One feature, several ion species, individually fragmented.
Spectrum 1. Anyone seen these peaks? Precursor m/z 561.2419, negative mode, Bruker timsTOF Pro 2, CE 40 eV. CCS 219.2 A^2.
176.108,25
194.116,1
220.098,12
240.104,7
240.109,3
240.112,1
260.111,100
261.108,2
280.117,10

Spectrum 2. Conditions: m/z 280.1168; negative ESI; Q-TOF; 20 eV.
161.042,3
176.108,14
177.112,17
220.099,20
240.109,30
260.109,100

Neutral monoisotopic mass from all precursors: 281.1246 from 561.2419 as [2M-H]-, 281.1241 from 280.1168 as [M-H]-.
{"formula": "C12H18F3NO3", "fragments": "from the [2M-H]- precursor, 260.111 C12H16F2NO3-; 240.104 C12H15FNO3-; 220.098 C12H14NO3-; 176.108 C11H14NO-", "smiles": "CC(C(=O)N1CCCC(CCC(=O)O)C1)C(F)(F)F"}
